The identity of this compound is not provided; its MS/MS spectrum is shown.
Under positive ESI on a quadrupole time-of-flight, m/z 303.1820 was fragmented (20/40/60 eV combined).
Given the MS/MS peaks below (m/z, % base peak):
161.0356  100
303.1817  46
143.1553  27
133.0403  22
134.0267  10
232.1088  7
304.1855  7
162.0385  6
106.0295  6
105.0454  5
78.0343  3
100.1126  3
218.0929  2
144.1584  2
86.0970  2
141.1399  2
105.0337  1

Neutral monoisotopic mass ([M+H]+): 303.1820 - 1.0073 = 302.1747 Da
Elemental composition C16H22N4O2 (+1.5 ppm, RDBE 8), picked from 16 formulas within 10 ppm.
Peak-by-peak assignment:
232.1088 C12H14N3O2+, loss of C4H9N
161.0356 C8H5N2O2+, loss of C8H18N2
143.1553 C8H19N2+, loss of C8H4N2O2
133.0403 C7H5N2O+, loss of C9H18N2O
105.0454 C6H5N2+, loss of C10H18N2O2
78.0343 C5H4N+, loss of C11H19N3O2
Match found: C16H22N4O2 / CCC1CN(C)CCCN1C(=O)c1cc(-c2ccoc2)n[nH]1
